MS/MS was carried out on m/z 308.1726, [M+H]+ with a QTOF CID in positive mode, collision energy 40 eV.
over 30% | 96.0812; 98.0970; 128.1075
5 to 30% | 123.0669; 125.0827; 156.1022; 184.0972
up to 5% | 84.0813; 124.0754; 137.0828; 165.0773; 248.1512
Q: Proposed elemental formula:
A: C14H21N5O3
Q: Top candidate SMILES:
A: COC1CCCCN(CC(=O)N2CCn3cnnc3C2)C1=O
Q: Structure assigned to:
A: 3-methoxy-1-(2-oxo-2-{5H,6H,7H,8H-[1,2,4]triazolo[4,3-a]pyrazin-7-yl}ethyl)azepan-2-one
